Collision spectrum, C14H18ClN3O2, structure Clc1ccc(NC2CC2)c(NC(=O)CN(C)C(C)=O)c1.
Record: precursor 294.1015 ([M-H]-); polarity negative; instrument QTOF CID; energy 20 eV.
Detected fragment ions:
112.0408:3[C5H6NO2-] 151.0070:7[C7H4ClN2-] 179.0380:19[C9H8ClN2-] 181.0536:44[C9H10ClN2-] 194.0487:4[C9H9ClN3-] 234.0804:9[C12H13ClN3-] 252.0908:100[C12H15ClN3O-] 276.0897:5[C14H15ClN3O-] 294.1010:41[C14H17ClN3O2-]
CCS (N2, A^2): 181.1
